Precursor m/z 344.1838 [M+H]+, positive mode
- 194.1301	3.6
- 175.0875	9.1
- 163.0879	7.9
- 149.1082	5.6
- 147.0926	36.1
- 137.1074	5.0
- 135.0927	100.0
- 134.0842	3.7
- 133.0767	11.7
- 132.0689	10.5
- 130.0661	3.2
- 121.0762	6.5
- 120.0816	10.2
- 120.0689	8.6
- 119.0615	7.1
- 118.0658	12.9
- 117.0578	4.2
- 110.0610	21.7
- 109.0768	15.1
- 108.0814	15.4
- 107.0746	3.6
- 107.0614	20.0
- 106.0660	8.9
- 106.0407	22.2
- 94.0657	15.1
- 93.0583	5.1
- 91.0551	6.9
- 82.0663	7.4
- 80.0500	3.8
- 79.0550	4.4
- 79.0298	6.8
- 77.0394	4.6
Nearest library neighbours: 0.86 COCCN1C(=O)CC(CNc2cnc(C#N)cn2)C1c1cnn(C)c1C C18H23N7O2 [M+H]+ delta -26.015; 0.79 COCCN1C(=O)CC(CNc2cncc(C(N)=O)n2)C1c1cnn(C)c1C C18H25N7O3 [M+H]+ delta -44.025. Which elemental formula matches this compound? C16H21N7O2. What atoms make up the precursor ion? C16H22N7O2+. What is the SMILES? Cc1c(C2C(CNc3cncc(C(N)=O)n3)CC(=O)N2C)cnn1C. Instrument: Bruker timsTOF Pro 2. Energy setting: 60 eV. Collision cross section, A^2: 180.0.
